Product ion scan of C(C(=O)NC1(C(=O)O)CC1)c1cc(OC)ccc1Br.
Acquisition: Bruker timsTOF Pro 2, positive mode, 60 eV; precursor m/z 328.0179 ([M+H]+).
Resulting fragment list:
pk 77.0387 12 <C6H5+>
pk 89.0396 66 <C7H5+>
pk 90.0476 48 <C7H6+>
pk 91.0543 89 <C7H7+>
pk 92.0631 37 <C7H8+>
pk 93.0331 4
pk 105.0340 24 <C7H5O+>
pk 120.0573 63 <C8H8O+>
pk 155.9562 7 <C6H5Br+>
pk 159.0688 7
pk 168.9645 65 <C7H6Br+>
pk 169.9735 3 <C7H7Br+>
pk 198.9755 100 <C8H8BrO+>
Ion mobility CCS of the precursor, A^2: 161.0
